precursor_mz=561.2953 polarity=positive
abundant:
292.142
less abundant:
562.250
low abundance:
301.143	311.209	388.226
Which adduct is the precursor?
[2M+Na]+
Formula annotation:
C16H19N3O
Instrument:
Bruker timsTOF Pro 2
Energy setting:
stepped 20/40/60 eV
CCS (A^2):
254.5
